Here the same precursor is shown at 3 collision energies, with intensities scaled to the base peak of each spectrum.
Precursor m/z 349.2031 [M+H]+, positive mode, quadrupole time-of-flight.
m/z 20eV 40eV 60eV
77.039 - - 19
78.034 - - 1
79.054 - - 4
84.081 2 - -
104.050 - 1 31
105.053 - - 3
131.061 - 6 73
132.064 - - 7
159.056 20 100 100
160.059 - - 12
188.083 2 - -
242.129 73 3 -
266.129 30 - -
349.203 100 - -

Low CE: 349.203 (C21H25N4O+) most intense. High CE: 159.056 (C9H7N2O+) most intense.
Predicted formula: C21H24N4O
Resolved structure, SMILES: Cc1ccn2cc(C(=O)N3CCC(Nc4ccccc4C)CC3)nc2c1
